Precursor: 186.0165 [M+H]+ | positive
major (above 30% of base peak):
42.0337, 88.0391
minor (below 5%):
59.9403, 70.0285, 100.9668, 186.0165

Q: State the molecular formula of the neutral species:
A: C3H8NO6P
Q: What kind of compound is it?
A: Amino acids, peptides, and analogues
Q: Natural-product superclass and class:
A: Amino acids and Peptides; Small peptides
Q: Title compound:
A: dl-O-Phosphoserine
Q: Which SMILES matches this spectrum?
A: O=P(O)(O)OCC(N)C(=O)O
Q: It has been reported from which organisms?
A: Escherichia coli, Homo sapiens, Caenorhabditis elegans, Arabidopsis thaliana
Q: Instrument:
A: Orbitrap ID-X
Q: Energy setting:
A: NCE 15/20/60 merged
